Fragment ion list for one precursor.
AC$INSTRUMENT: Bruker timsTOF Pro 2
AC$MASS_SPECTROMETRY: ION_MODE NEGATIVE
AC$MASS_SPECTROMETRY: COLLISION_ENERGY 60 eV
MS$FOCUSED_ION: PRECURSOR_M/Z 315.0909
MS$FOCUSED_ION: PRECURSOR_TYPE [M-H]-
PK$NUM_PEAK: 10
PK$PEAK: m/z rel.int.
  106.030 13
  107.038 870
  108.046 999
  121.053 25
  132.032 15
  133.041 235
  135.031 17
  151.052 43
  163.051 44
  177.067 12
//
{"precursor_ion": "C17H16ClN2O2-", "fragments": "163.051 C8H7N2O2-; 151.052 C7H7N2O2-; 133.041 C7H5N2O-; 108.046 C6H6NO-", "formula": "C17H17ClN2O2", "smiles": "Cc1cncc(C(=O)N2CCC(c3cccc(Cl)c3)C2)c1O", "name": "3-[3-(3-chlorophenyl)pyrrolidine-1-carbonyl]-5-methylpyridin-4-ol"}
